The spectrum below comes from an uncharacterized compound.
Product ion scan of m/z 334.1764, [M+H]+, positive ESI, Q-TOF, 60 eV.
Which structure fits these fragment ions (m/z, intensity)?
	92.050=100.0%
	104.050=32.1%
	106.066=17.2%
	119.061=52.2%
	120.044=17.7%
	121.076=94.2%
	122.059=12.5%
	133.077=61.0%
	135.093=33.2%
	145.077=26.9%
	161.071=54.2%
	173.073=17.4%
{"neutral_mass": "333.1689", "precursor_ion": "C17H24N3O4+", "fragments": "133.077 C8H9N2+; 121.076 C7H9N2+; 92.050 C6H6N+", "formula": "C17H23N3O4", "rdbe": "8", "groups": "amide; lactam; alcohol; pyridine; morpholine", "name": "(2RS,3SR)-N,4-dimethyl-5-oxo-3-(pyridin-3-yl)-N-{[(1s,3s)-3-hydroxycyclobutyl]methyl}morpholine-2-carboxamide", "smiles": "c1(C2C(C(=O)N(C)CC3CC(O)C3)OCC(=O)N2C)cccnc1"}
